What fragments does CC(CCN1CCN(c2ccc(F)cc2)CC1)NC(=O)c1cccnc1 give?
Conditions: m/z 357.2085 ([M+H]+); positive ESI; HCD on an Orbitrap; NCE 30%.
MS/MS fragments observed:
Mass      Relative  ion
177.1025  100       C10H13N2O+
149.0711  9         C8H9N2O+
106.0289  7         C6H4NO+
357.2087  5         C20H26FN4O+
